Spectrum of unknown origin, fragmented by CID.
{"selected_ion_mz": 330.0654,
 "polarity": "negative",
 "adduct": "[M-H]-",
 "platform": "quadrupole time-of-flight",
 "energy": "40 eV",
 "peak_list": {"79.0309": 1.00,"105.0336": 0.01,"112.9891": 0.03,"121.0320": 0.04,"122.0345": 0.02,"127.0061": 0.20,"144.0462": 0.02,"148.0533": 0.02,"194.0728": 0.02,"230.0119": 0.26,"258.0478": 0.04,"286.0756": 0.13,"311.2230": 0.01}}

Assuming [M-H]-, subtracting the adduct gives 330.0654 + 1.0073 = 331.0727 Da for the neutral.
formula_candidates=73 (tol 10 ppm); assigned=C16H14ClN3O3; error=+0.9 ppm; rdbe=11
With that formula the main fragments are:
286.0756 C15H13ClN3O-, loss of carbon dioxide (CO2)
79.0309 C4H3N2-, loss of C12H10ClNO3
Pieces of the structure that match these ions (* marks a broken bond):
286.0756 *c1cnc(C(=O)NC2(c3ccccc3Cl)CCC2)cn1
79.0309 *c1cnc(*)cn1
In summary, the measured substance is n1cc(C(=O)O)ncc1C(=O)NC1(c2ccccc2Cl)CCC1, of composition C16H14ClN3O3.
